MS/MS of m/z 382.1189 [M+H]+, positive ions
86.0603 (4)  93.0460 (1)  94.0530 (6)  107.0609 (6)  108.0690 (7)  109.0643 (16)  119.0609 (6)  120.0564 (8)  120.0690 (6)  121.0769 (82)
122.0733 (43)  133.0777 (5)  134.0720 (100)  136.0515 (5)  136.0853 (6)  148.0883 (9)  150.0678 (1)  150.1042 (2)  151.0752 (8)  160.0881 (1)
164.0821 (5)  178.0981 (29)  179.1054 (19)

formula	C15H19N5O5S
fragments	178.0981 C9H12N3O+, 134.0720 C7H8N3+, 121.0769 C7H9N2+
smiles	Cn1cc(S(=O)(=O)Nc2cccnc2N2CCOCC2)c(=O)n(C)c1=O
name	1,3-dimethyl-N-[2-(morpholin-4-yl)pyridin-3-yl]-2,4-dioxo-1,2,3,4-tetrahydropyrimidine-5-sulfonamide
instrument	Bruker timsTOF Pro 2
collision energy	40 eV
ccs	185.9
